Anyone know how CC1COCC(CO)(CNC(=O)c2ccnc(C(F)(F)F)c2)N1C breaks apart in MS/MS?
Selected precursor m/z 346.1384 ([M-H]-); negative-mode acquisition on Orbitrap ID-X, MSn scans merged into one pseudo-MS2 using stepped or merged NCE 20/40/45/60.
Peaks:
m/z 346.1382[999](C15H19F3N3O3-)  146.0222[960](C6H3F3N-)  57.0344[755](C3H5O-)  68.9957[282](CF3-)  142.0867[218](C7H12NO2-)  227.0438[217](C10H6F3N2O-)  41.9982[217](CNO-)  172.0379[90]  56.0505[77](C3H6N-)  92.9958[76]  202.0353[60]  189.0276[47](C7H4F3N2O-)  84.0453[34](C4H6NO-)  76.0192[29](C5H2N-)  257.0776[25]  190.0118[24].
